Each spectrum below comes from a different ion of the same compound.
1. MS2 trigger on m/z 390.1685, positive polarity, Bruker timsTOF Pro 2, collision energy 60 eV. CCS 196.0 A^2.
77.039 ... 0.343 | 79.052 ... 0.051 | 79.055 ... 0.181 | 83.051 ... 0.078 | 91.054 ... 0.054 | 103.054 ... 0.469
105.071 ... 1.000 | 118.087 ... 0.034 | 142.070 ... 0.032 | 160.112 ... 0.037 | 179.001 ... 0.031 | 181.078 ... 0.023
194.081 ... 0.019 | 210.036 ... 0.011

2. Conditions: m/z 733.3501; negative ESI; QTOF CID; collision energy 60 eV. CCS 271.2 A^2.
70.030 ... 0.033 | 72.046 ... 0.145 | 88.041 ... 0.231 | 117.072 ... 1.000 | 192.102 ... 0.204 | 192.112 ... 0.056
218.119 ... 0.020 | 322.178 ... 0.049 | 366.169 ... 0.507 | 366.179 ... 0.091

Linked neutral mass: 367.1793 from 390.1685 as [M+Na]+, 367.1787 from 733.3501 as [2M-H]-
What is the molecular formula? C22H25NO4. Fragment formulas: from the [2M-H]- precursor, 366.169 C22H24NO4-, 192.102 C11H14NO2-, 117.072 C9H9-, 88.041 C3H6NO2-, 72.046 C3H6NO-. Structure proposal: c1cccc(C2CN(C(=O)C(C)OCc3ccccc3C)CC2C(=O)O)c1. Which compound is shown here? (3S,4R)-1-{2-[(2-methylphenyl)methoxy]propanoyl}-4-phenylpyrrolidine-3-carboxylic acid.
